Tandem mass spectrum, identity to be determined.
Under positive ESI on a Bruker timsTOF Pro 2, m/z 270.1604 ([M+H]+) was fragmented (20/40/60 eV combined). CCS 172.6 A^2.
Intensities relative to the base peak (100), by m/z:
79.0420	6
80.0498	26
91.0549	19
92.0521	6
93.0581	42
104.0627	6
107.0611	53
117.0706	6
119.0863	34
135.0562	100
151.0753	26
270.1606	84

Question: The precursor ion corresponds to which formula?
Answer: C16H20N3O+
Question: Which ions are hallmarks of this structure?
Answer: 91.0549 = benzyl/tropylium
Question: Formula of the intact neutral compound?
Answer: C16H19N3O
Question: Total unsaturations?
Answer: 9
Question: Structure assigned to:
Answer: 3-[(4-ethylphenyl)methyl]-1-[(pyridin-4-yl)methyl]urea
Question: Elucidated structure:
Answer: CCc1ccc(CNC(=O)NCc2ccncc2)cc1
